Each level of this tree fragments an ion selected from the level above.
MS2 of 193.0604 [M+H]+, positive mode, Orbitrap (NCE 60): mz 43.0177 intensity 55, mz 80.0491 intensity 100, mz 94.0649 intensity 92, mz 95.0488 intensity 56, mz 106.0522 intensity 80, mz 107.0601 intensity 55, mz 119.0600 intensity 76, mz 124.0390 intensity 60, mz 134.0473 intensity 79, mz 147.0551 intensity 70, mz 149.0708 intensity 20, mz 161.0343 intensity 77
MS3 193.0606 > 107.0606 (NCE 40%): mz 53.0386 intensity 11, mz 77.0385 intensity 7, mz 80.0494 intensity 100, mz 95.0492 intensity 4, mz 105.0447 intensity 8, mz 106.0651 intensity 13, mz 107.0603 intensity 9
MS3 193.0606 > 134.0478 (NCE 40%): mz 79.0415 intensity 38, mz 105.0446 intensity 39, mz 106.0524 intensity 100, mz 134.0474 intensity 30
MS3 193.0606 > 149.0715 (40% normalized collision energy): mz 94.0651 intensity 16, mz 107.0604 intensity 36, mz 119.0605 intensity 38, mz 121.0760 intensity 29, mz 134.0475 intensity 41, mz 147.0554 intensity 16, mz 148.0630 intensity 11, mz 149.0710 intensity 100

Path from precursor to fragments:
C9H9N2O3+ -(C3H2O3)-> C6H7N2+
C9H9N2O3+ -(C2H3O2)-> C7H6N2O+
C9H9N2O3+ -(CO2)-> C8H9N2O+
{"formula": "C9H8N2O3", "smiles": "c1(C(=O)O)ccc2[nH]c(=O)n(C)c2c1"}
